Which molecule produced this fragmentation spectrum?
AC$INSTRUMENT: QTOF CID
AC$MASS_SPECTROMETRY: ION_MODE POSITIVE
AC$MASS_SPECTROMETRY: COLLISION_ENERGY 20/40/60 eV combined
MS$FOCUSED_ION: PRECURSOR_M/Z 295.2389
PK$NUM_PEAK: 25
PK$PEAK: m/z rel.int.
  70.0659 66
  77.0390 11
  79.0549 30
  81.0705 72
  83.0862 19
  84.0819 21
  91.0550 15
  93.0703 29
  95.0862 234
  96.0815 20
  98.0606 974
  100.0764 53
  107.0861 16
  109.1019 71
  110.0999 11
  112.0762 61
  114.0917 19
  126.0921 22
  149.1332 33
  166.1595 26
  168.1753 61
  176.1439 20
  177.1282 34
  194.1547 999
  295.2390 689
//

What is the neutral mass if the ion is [M+H]+? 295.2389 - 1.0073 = 294.2316 Da.
10 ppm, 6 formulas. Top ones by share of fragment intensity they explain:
C17H30N2O2 +3.0 ppm, 99%
C10H27FN8O +8.3 ppm, 43%
C12H28F2N6 -9.3 ppm, 5%
The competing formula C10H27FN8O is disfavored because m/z 168.1753, explained by C17H30N2O2 as C11H22N+, is not a subformula ion of it.
C17H30N2O2 (+3.0 ppm, RDBE 4) gives the best fit to the product ions.
Given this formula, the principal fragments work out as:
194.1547 C12H20NO+, loss of C5H11NO
168.1753 C11H22N+, loss of C6H9NO2
112.0762 C6H10NO+, loss of C11H21NO
109.1019 C8H13+, loss of C9H18N2O2
100.0764 C5H10NO+, loss of C12H21NO
98.0606 C5H8NO+, loss of C12H23NO
95.0862 C7H11+, loss of C10H20N2O2
81.0705 C6H9+, loss of C11H22N2O2
70.0659 C4H8N+, loss of C13H23NO2; pyrrolinium (proline/pyrrolidine immonium)
Proposed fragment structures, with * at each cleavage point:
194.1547 *C(=O)N1CCCC1CC1CCCCC1
168.1753 *N1CCCC1CC1CCCCC1
112.0762 *CC1CCCN1C(*)=O
109.1019 *C(*)CC1CCCCC1
Annotation: O=C(NC1CCOCC1)N1CCCC1CC1CCCCC1, C17H30N2O2
Stereochemical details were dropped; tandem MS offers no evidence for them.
